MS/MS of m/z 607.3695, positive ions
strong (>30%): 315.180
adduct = [2M+Na]+
formula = C15H24N4O2
instrument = Bruker timsTOF Pro 2
collision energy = 20/40/60 eV combined
ccs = 241.5
